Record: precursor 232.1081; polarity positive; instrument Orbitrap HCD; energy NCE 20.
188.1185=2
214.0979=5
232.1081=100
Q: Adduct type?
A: [M+H]+
Q: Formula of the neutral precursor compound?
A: C12H13N3O2
Q: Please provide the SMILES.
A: CC(C)c1cc(C(=O)O)nn1-c1ccccn1
